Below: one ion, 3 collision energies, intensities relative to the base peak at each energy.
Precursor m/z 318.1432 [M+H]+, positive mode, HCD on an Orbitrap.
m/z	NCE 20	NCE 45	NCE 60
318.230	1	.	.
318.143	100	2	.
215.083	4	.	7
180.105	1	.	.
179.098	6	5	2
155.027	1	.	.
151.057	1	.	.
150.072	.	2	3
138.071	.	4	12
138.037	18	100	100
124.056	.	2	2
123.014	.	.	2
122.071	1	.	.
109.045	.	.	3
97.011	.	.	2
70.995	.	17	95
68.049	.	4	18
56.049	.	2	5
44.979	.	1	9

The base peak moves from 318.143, C17H21FN3S+, at the lowest energy to 138.037, C7H8NS+, at the highest.
Annotate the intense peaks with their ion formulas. 138.071 C8H9FN+; 138.037 C7H8NS+; 68.049 C4H6N+. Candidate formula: C17H20FN3S. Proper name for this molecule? 1-[(2-cyclopropyl-1,3-thiazol-4-yl)methyl]-4-(2-fluorophenyl)piperazine. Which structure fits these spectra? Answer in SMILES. Fc1ccccc1N1CCN(Cc2csc(C3CC3)n2)CC1.
